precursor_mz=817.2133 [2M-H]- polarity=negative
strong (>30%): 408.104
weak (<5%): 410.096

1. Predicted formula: C21H19N3O4S
2. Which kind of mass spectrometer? Bruker timsTOF Pro 2
3. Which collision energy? 40 eV
4. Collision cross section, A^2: 268.3
